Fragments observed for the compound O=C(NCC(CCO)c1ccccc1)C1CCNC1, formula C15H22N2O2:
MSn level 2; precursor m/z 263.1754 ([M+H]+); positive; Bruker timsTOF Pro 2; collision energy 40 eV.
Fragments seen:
HIGH at m/z 91.0546 [C7H7+], 131.0861 [C10H11+].
MID at m/z 70.0661 [C4H8N+], 86.0611 [C4H8NO+], 98.0606 [C5H8NO+], 116.0623 [C9H8+], 129.0705 [C10H9+].
LOW at m/z 68.0504 [C4H6N+], 69.0344 [C4H5O+], 97.0764 [C5H9N2+], 103.0549 [C8H7+], 105.0703 [C8H9+], 115.0548 [C9H7+], 166.1235 [C10H16NO+], 234.1502 [C14H20NO2+].
